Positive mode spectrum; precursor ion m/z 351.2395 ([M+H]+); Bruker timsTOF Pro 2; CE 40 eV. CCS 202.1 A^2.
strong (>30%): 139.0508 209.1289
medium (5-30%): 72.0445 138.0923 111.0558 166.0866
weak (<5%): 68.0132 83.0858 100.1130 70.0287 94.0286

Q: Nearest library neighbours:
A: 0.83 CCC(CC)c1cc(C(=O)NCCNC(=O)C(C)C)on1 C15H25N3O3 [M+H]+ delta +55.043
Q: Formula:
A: C18H30N4O3
Q: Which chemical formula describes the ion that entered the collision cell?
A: C18H31N4O3+
Q: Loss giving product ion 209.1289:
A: C7H14N2O
Q: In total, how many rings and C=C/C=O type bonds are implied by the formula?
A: 6
Q: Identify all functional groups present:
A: amide, urea
Q: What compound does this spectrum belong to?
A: N-{2-[(cyclohexylcarbamoyl)amino]ethyl}-3-(pentan-3-yl)-1,2-oxazole-5-carboxamide
Q: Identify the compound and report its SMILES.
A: CCC(CC)c1cc(C(=O)NCCNC(=O)NC2CCCCC2)on1
